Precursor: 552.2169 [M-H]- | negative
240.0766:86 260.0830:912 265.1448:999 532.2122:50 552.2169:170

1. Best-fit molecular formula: C30H28FN7O3
2. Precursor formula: C30H27FN7O3-
3. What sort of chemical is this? Organic oxygen compounds > Organooxygen compounds > Ethers
4. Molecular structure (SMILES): CNC(=O)c1cc(Oc2ccc(NC(=O)Nc3cc(C(C)(C)C)nn3-c3ccc4ncccc4c3)c(F)c2)ccn1
5. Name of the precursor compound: Rebastinib
6. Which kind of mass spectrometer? Orbitrap ID-X
7. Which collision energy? NCE 20%
